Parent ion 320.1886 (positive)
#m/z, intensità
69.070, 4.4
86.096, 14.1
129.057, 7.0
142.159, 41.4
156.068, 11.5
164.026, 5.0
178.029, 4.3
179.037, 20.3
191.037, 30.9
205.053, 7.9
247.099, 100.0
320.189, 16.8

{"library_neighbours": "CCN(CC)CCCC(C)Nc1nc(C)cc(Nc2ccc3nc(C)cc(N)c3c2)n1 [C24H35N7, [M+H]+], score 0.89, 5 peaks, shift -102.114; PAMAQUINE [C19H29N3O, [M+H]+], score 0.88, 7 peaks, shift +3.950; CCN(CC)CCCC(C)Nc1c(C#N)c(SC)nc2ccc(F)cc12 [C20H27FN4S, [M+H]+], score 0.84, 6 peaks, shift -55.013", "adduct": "[M+H]+", "formula": "C18H26ClN3", "groups": "tertiary amine, benzene ring, pyridine, aryl chloride", "smiles": "CCN(CC)CCCC(C)Nc1ccnc2cc(Cl)ccc12", "name": "Chloroquine", "instrument": "Orbitrap ID-X, MSn scans merged into one pseudo-MS2", "collision_energy": "stepped or merged NCE 20/30/40/60"}
